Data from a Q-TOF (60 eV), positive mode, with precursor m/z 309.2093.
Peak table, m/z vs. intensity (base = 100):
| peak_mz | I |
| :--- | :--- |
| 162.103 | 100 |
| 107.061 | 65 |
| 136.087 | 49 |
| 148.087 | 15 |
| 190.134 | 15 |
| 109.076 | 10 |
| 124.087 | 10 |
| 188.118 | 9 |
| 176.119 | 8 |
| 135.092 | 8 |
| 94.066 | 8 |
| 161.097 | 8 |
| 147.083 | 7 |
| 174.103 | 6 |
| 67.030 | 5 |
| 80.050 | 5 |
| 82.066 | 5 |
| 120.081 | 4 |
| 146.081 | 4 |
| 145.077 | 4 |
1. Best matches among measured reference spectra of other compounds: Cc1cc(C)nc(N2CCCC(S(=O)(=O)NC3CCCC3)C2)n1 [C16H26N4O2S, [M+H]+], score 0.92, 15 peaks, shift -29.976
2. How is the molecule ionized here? [M+H]+
3. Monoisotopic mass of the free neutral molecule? 308.2012
4. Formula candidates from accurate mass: C15H32O4S (-0.3 ppm), C16H25FN4O (+2.5 ppm), C16H33FS2 (+4.1 ppm), C17H34Cl2 (-5.6 ppm), C11H28N6O2S (+8.4 ppm); 14 CHNOPSFCl formulas within 10 ppm
5. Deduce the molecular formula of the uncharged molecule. C16H25FN4O
6. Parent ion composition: C16H26FN4O+
7. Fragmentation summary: 190.134 C11H16N3+, 188.118 C11H14N3+, 162.103 C9H12N3+, 148.087 C8H10N3+, 136.087 C7H10N3+, 124.087 C6H10N3+, 109.076 C6H9N2+, 107.061 C6H7N2+
8. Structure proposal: Cc1cc(C)nc(N2CCCC(N(C)C(=O)C(C)(C)F)C2)n1
